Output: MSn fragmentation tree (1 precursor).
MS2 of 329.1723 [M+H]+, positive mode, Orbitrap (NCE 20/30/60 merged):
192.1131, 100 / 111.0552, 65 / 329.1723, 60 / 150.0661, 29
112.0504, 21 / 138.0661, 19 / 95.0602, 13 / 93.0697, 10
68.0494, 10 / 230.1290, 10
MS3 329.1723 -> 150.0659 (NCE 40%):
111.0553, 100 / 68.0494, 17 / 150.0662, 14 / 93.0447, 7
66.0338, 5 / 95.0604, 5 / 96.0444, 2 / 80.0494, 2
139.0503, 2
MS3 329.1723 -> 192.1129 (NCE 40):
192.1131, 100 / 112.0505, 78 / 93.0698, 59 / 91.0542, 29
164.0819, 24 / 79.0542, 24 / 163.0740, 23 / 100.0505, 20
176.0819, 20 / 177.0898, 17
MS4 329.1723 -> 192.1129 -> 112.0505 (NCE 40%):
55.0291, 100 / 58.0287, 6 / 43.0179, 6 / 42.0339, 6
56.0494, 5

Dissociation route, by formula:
C16H21N6O2+ -(C9H13N3O)-> C7H8N3O+
C16H21N6O2+ -(C6H7N3O)-> C10H14N3O+ -(C6H8)-> C4H6N3O+
Formula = C16H20N6O2
Smiles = Cc1ccnc(C(=O)N2CCC(C3CC3)C2c2n[nH]c(=O)n2C)n1
